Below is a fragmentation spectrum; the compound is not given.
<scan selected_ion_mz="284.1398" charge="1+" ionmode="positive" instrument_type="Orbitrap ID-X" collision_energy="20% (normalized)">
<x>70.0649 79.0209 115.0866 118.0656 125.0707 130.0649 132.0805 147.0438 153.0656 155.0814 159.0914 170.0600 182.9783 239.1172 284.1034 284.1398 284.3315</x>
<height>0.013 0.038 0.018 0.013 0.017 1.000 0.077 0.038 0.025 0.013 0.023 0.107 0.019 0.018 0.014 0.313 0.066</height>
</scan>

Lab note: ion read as [M+H]+, so M = 284.1398 - 1.0073 = 283.1325 Da.
Even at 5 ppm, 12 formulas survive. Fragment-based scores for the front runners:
C8H19ClFN7O +0.6 ppm, 88%
C7H19FN7O2P +1.2 ppm, 94%
C16H17N3O2 +1.6 ppm, 95%
Fragment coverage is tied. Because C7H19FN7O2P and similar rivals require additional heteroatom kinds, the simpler C16H17N3O2 is chosen (+1.6 ppm; RDBE 10).
Proposed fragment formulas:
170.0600 C11H8NO+, loss of C5H10N2O
132.0805 C9H10N+, loss of C7H8N2O2
130.0649 C9H8N+, loss of C7H10N2O2; indolylmethyl (quinolinium)
The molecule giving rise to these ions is O=C1NC(Cc2c[nH]c3ccccc23)C(=O)N2CCCC12 (C16H17N3O2).
